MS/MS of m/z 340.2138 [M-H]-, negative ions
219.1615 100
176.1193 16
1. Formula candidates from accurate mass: C19H27N5O (-1.4 ppm), C16H28FN5O2 (-4.8 ppm), C22H31NS (+9.8 ppm); 19 CHNOPSFCl formulas within 10 ppm
2. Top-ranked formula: C19H27N5O
3. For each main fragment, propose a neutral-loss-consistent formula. 219.1615 C12H19N4-, 176.1193 C10H14N3-
4. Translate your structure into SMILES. Cc1cc(C)c(C(=O)N2CC(c3nc(C(C)C)n[nH]3)C(C3CC3)C2)[nH]1
5. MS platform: Bruker timsTOF Pro 2
6. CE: 40 eV
7. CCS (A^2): 199.4
